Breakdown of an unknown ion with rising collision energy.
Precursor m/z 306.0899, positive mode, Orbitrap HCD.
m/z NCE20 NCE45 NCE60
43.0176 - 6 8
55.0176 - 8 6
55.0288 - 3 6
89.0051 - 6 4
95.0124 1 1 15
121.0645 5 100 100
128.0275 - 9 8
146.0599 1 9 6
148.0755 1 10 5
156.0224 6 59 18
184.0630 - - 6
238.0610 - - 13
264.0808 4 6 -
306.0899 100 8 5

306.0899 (C14H16N3O3S+) dominates at low energy and 121.0645 (C8H9O+) at high energy.
1. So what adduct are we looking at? [M+H]+
2. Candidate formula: C14H15N3O3S
3. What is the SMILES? COc1ccc(Cc2n[nH]c(SCC(C)=O)nc2=O)cc1
